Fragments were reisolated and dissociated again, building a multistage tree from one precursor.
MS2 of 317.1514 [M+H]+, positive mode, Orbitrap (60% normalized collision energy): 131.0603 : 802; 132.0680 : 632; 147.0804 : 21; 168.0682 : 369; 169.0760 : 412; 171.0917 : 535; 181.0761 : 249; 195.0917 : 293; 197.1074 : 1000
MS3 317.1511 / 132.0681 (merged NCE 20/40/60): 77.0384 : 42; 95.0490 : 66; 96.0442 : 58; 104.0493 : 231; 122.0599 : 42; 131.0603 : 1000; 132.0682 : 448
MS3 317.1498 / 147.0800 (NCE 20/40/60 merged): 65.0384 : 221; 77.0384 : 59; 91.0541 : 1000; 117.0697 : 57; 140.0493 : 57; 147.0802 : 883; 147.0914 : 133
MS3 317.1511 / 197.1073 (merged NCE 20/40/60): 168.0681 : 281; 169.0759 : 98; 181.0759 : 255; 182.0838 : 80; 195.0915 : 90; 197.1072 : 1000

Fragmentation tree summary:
C18H17N6+, minus C10H9N4 gives C8H8N2+
C18H17N6+, minus C10H8N3 gives C8H9N3+
C18H17N6+, minus C5H4N4 gives C13H13N2+
{"formula": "C18H16N6", "smiles": "N#Cc1ccnc(N2CCC(c3ccc4cccnc4n3)CC2)n1", "name": "2-[4-(1,8-naphthyridin-2-yl)piperidin-1-yl]pyrimidine-4-carbonitrile"}
